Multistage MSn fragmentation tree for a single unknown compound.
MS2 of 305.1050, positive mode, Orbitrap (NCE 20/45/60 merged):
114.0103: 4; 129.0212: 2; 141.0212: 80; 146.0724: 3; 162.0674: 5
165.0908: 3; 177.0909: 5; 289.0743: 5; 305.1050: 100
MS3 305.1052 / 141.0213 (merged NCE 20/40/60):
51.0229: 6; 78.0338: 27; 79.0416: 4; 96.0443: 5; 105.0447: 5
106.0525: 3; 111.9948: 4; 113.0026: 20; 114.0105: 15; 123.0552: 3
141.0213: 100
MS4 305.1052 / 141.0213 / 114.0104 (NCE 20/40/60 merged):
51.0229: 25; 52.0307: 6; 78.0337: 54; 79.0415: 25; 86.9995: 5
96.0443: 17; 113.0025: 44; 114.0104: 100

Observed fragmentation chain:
C16H18ClN2O2+, minus C10H12O2 gives C6H6ClN2+, minus CHN gives C5H5ClN+
{"adduct": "[M+H]+", "formula": "C16H17ClN2O2", "smiles": "COc1cc2c(cc1OC)CN(c1ccncc1Cl)CC2"}
